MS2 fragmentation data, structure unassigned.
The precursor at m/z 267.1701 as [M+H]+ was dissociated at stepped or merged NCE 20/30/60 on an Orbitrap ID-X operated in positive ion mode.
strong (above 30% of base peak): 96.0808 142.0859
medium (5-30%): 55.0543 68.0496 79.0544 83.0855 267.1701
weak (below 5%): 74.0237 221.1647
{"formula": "C14H22N2O3", "smiles": "O=C(O)C1C2CCC(C2)N1C(=O)NC1CCCCC1"}
